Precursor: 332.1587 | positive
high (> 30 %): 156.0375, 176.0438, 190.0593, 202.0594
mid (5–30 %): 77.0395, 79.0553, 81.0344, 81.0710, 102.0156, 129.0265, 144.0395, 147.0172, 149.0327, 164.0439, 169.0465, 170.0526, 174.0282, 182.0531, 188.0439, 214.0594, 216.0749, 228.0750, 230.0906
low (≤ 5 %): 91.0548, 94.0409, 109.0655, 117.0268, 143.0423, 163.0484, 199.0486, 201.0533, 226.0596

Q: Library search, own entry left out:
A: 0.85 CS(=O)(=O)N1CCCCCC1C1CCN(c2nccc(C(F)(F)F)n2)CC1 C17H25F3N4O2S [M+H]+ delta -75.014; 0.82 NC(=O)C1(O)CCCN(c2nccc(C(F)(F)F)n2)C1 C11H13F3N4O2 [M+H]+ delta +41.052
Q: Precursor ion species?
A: [M+H]+
Q: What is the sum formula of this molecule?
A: C15H20F3N3O2
Q: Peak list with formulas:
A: 216.0749 C9H9F3N3+; 202.0594 C8H7F3N3+; 190.0593 C7H7F3N3+; 176.0438 C6H5F3N3+; 147.0172 C5H2F3N2+
Q: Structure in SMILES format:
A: C(C)(C)OC(=O)CC1CCCN(c2nccc(C(F)(F)F)n2)C1
Q: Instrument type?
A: Bruker timsTOF Pro 2
Q: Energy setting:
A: 60 eV
Q: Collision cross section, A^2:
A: 174.5
